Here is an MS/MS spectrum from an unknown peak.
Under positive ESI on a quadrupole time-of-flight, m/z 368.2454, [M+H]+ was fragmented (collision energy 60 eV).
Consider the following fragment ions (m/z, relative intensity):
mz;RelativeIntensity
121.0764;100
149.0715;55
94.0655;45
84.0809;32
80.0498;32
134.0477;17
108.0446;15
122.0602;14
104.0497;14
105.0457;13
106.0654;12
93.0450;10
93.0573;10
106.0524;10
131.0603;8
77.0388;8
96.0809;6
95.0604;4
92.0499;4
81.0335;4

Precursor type [M+H]+; M(neutral) = 368.2454 - 1.0073 = 367.2381 Da.
With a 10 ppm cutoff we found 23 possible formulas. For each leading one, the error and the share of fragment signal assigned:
C18H30FN5O2 -0.6 ppm, 100%
C19H34N3O2P -2.0 ppm, 100%
C21H29N5O +2.5 ppm, 100%
Rather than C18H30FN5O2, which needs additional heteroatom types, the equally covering C21H29N5O is selected (+2.5 ppm, RDBE 10).
Fragment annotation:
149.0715 C8H9N2O+, loss of C13H21N3
122.0602 C7H8NO+, loss of C14H22N4
121.0764 C7H9N2+, loss of C14H21N3O
108.0446 C6H6NO+, loss of C15H24N4
94.0655 C6H8N+, loss of C15H22N4O
84.0809 C5H10N+, loss of C16H20N4O; tetrahydropyridinium (piperidine type)
80.0498 C5H6N+, loss of C16H24N4O
Q: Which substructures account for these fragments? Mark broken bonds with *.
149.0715 *C(=O)C1CC1c1cnn(C)c1
121.0764 *C1CC1c1cnn(C)c1
94.0655 *Cc1ccncc1
84.0809 *C1CCN(*)CC1
The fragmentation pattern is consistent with CN(C(=O)C1CC1c1cnn(C)c1)C1CCN(CCc2ccncc2)CC1, formula C21H29N5O.
